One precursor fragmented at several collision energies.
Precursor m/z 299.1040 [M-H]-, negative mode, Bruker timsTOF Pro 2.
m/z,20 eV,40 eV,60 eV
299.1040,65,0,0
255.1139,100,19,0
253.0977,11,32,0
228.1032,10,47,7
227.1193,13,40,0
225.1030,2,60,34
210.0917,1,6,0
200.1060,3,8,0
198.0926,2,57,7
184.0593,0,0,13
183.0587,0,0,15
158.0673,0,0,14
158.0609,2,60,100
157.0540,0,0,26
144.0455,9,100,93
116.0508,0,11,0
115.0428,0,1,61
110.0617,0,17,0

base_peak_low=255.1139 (C15H15N2O2-); base_peak_high=158.0609 (C10H8NO-)
Can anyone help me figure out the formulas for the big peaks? 255.1139 C15H15N2O2-, 253.0977 C15H13N2O2-, 228.1032 C14H14NO2-, 227.1193 C14H15N2O-, 225.1030 C14H13N2O-, 198.0926 C13H12NO-, 183.0587 C11H7N2O-, 158.0609 C10H8NO-. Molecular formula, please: C16H16N2O4. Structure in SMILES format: O=C(O)C1CCCCN1C(=O)c1cccc(-c2cnco2)c1.
